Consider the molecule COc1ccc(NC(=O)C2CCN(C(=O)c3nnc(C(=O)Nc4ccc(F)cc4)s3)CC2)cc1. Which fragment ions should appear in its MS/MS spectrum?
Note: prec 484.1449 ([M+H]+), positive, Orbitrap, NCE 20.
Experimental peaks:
mass/charge  height  Annotation
67.054  0.04  C5H7+
124.076  0.26  C7H10NO+
174.091  0.15  C11H12NO+
217.134  0.18  C13H17N2O+
279.035  0.06
333.082  1.00  C15H14FN4O2S+
361.076  0.43  C16H14FN4O3S+
466.134  0.02  C23H21FN5O3S+
484.145  0.22  C23H23FN5O4S+
